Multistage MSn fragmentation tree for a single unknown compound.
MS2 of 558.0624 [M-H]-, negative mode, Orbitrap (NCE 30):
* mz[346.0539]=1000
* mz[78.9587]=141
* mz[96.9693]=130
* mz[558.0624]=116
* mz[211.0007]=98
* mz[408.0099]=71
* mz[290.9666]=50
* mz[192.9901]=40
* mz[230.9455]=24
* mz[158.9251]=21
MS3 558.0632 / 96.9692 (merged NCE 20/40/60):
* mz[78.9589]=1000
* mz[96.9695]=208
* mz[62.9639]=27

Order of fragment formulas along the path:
C15H22N5O14P2-, minus C15H20N5O10P gives H2O4P-
FORMULA	C15H23N5O14P2
NP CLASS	Carbohydrates; Nucleosides; Purine nucleos(t)ides
NAME	Adenosine 5'-diphosphoribose
SMILES	C1(n2cnc3c(N)ncnc32)OC(COP(=O)(O)OP(=O)(O)OCC(O)C(O)C(O)C=O)C(O)C1O
MAIN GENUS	Phaseolus
